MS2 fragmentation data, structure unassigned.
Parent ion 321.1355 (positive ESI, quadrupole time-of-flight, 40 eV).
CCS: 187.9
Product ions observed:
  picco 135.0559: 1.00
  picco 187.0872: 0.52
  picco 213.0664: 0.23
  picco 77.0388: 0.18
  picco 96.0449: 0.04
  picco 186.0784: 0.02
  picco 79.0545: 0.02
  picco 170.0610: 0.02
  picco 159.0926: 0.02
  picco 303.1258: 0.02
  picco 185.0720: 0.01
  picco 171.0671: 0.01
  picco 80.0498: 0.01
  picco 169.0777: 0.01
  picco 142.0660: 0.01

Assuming [M+H]+, subtracting the adduct gives 321.1355 - 1.0073 = 320.1282 Da for the neutral.
The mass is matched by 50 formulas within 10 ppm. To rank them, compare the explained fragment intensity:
C15H17FN4O3 -0.8 ppm, 100%
C16H21N2O3P -2.4 ppm, 100%
C18H16N4O2 +2.8 ppm, 100%
C11H13FN10O +7.6 ppm, 100%
Fragment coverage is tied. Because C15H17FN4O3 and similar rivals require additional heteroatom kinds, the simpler C18H16N4O2 is chosen (+2.8 ppm; RDBE 13).
Proposed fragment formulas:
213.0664 C12H9N2O2+, loss of C6H8N2
187.0872 C11H11N2O+, loss of C7H6N2O
135.0559 C7H7N2O+, loss of C11H10N2O
96.0449 C5H6NO+, loss of C13H11N3O
77.0388 C6H5+, loss of C12H12N4O2; phenyl
Substructures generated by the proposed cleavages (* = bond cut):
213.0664 *C(=O)Nc1cccc(Oc2ccncc2)c1
187.0872 *Nc1cccc(Oc2ccncc2)c1
135.0559 *C(=O)c1cc(C2CC2)[nH]n1
96.0449 *Oc1ccncc1
Answer: C18H16N4O2, c1c(NC(=O)c2cc(C3CC3)[nH]n2)cccc1Oc1ccncc1
